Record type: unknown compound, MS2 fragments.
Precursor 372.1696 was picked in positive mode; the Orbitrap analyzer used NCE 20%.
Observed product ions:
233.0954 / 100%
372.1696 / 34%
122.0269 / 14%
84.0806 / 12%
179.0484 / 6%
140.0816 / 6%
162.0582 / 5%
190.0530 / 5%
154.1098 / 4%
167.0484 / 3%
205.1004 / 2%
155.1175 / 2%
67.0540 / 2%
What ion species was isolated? [M+H]+
Neutral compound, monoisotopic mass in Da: 371.1627
Which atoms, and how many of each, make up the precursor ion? C15H26N5O4S+
What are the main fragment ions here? 233.0954 C9H17N2O3S+, 179.0484 C5H11N2O3S+, 140.0816 C6H10N3O+, 122.0269 C3H8NO2S+, 84.0806 C5H10N+
Which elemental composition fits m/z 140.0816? C6H10N3O+
Neutral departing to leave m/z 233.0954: C6H9N3O
Identify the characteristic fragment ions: 84.0806 = tetrahydropyridinium (piperidine type)
Give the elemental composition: C15H25N5O4S
Equivalents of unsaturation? 6
What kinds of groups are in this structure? amide; aniline nitrogen; sulfonamide; piperidine
Elucidated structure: CN(C)c1nccnc1OC1CCCN(C(=O)CN(C)S(C)(=O)=O)C1
